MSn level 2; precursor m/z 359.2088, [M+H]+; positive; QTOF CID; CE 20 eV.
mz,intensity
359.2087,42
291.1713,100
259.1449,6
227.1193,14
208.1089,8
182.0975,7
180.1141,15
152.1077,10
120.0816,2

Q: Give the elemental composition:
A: C19H26N4O3
Q: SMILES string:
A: [nH]1ccnc1C1CC(OC)CN1CC(=O)NCc1ccccc1COC
